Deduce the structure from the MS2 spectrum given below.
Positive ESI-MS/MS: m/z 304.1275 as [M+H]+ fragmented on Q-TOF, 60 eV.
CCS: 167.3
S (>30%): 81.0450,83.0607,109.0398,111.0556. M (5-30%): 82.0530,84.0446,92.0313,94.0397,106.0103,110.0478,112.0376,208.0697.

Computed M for [M+H]+: 304.1275 - 1.0073 = 303.1202
32 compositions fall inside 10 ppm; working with C13H16F3N3O2 (+2.5 ppm; RDBE 6).
How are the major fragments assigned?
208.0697 C7H9F3N3O+, loss of C6H8O
111.0556 C5H7N2O+, loss of C8H10F3NO
109.0398 C5H5N2O+, loss of C8H12F3NO
83.0607 C4H7N2+, loss of C9H10F3NO2
81.0450 C4H5N2+, loss of C9H12F3NO2
Bond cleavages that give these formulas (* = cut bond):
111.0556 *c1cncc(OC)n1
109.0398 *c1cncc(OC)n1
81.0450 *c1cncc(*)n1
The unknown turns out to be N-cyclopentyl-6-methoxy-N-(2,2,2-trifluoroethyl)pyrazine-2-carboxamide; its formula is C13H16F3N3O2 and its SMILES is COc1cncc(C(=O)N(CC(F)(F)F)C2CCCC2)n1.
